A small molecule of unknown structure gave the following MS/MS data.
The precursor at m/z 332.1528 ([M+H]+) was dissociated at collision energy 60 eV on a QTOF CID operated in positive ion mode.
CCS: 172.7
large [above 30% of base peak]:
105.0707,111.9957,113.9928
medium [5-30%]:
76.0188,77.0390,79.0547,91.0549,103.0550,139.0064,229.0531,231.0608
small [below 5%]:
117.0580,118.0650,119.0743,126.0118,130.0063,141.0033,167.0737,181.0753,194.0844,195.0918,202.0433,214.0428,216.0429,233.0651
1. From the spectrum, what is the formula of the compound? C18H22ClN3O
2. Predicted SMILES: OC1CCN(Cc2ccccc2CNc2ncccc2Cl)CC1
3. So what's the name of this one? 1-[(2-{[(3-chloropyridin-2-yl)amino]methyl}phenyl)methyl]piperidin-4-ol
